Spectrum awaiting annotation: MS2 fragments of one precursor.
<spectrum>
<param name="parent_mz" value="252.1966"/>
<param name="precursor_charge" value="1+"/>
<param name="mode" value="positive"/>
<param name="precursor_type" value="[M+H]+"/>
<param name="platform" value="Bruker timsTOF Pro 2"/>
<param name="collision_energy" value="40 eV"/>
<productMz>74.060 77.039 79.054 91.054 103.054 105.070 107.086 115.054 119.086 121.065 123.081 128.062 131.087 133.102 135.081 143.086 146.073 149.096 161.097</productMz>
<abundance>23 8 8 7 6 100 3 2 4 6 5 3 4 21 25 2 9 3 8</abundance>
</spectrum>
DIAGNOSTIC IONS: 77.039 = phenyl
FORMULA: C15H25NO2
RDBE: 4
GROUPS: alcohol; secondary amine; benzene ring
SMILES: Cc1cccc(C)c1OCC(O)CNC(C)(C)C
NAME: 1-(tert-butylamino)-3-(2,6-dimethylphenoxy)propan-2-ol
